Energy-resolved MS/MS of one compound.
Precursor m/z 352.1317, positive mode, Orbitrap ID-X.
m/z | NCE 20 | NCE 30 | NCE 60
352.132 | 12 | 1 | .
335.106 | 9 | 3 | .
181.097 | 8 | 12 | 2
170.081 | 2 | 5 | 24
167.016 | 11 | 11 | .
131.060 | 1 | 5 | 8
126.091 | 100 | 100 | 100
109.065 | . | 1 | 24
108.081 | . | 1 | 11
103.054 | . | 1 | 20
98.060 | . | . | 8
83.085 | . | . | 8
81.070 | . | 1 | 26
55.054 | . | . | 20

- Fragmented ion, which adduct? [M+H]+
- Annotated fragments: 181.097 C9H13N2O2+; 167.016 C8H7O2S+; 126.091 C7H12NO+; 109.065 C7H9O+; 108.081 C7H10N+; 103.054 C8H7+; 81.070 C6H9+; 55.054 C4H7+
- what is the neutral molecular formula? C16H21N3O4S
- Chemotaxonomic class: Benzenoids > Benzene and substituted derivatives > Benzenesulfonamides
- Propose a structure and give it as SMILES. CCC1=C(C)CN(C(=O)NCCc2ccc(S(N)(=O)=O)cc2)C1=O
